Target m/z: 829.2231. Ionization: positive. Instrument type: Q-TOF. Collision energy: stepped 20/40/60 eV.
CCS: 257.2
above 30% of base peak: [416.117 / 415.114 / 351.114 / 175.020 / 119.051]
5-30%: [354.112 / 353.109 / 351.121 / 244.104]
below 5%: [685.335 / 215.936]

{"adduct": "[2M+H]+", "formula": "C21H22N2O3S2", "smiles": "N(Cc1cccc(C(=O)NCC)c1)C(=O)c1sc2ccccc2c1CS(C)=O"}
